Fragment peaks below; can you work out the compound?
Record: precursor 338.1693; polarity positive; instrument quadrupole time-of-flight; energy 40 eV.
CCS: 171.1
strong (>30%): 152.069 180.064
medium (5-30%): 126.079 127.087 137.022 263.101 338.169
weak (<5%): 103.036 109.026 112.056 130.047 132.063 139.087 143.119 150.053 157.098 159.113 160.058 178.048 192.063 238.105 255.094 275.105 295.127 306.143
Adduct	[M+H]+
Formula	C14H22F3N3O3
Smiles	COCCN1CCN(C(=O)C2CN(C)CC2C(F)(F)F)CC1=O
